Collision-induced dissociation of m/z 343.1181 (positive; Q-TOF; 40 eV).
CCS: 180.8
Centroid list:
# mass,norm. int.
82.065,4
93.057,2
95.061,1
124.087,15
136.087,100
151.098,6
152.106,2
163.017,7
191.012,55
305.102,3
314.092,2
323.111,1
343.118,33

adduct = [M+H]+
neutral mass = 342.1104
precursor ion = C15H15F4N4O+
fragments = 191.012 C8H3F4O+, 163.017 C7H3F4+, 151.098 C7H11N4+, 136.087 C7H10N3+, 124.087 C6H10N3+
formula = C15H14F4N4O
rdbe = 9
groups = amide, benzene ring, trifluoromethyl, aryl fluoride
smiles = O=C(NCc1nnc2n1CCCC2)c1ccc(C(F)(F)F)c(F)c1
